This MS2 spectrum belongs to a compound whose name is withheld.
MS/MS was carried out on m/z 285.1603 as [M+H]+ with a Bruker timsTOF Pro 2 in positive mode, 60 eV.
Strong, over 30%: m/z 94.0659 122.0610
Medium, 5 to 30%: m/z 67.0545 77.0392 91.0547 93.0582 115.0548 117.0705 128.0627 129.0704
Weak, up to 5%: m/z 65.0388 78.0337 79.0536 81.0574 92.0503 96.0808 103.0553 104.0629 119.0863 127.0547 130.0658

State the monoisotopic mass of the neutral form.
284.1525
Determine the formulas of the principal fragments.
128.0627 C10H8+; 122.0610 C7H8NO+; 94.0659 C6H8N+
m/z 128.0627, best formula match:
C10H8+
Which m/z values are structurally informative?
91.0547 = benzyl/tropylium; 77.0392 = phenyl
Proposed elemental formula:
C17H20N2O2
Unsaturation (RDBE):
9
Substructure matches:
amide; alcohol; benzene ring
Which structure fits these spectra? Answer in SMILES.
Cc1ccc(C(=O)N2CCc3ccccc3C2CO)n1C
Compound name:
[2-(1,5-dimethyl-1H-pyrrole-2-carbonyl)-1,2,3,4-tetrahydroisoquinolin-1-yl]methanol
